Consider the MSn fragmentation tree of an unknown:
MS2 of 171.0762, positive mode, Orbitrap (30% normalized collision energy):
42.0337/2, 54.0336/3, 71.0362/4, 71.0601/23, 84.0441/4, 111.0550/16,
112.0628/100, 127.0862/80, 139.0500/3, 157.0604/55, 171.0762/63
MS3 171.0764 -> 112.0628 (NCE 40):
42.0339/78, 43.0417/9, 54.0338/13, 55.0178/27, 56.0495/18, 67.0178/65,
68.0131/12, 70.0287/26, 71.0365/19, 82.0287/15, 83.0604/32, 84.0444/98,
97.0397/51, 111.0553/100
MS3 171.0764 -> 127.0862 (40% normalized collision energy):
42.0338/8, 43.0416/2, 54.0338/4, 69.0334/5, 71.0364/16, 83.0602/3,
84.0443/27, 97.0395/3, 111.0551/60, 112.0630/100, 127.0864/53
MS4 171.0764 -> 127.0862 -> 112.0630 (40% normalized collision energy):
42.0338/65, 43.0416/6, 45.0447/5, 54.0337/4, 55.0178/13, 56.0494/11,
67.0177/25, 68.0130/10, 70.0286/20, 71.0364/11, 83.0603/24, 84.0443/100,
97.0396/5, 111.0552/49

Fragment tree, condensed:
C7H11N2O3+ -(C2H3O2)-> C5H8N2O+
C7H11N2O3+ -(CO2)-> C6H11N2O+ -(CH3)-> C5H8N2O+
Selected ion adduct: [M+H]+. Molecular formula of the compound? C7H10N2O3. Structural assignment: COc1c(C(=O)O)c(C)nn1C.
